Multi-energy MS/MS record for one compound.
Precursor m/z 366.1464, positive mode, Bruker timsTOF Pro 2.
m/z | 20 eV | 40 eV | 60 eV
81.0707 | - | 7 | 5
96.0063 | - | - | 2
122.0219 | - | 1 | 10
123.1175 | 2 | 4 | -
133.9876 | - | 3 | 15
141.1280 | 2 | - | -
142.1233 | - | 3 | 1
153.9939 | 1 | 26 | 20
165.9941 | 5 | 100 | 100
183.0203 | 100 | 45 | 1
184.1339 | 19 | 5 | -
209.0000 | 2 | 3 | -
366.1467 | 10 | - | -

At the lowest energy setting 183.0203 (C5H6F3N2S+) is the base peak; at the highest, 165.9941 (C5H3F3NS+) is.
How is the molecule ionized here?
[M+H]+
Main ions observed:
184.1339 C10H18NO2+, 183.0203 C5H6F3N2S+, 165.9941 C5H3F3NS+, 153.9939 C4H3F3NS+, 133.9876 C4H2F2NS+
From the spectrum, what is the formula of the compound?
C15H22F3N3O2S
Propose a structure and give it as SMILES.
CC(C)C1OCCCC1CNC(=O)NCc1nc(C(F)(F)F)cs1
